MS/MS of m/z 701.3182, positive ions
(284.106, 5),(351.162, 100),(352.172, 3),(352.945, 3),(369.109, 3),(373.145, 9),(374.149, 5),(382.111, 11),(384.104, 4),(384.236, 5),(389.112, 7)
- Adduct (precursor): [2M+H]+
- From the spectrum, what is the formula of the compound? C20H19FN4O
- Instrument: Bruker timsTOF Pro 2
- Collision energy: 20 eV
- Collision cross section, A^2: 265.1
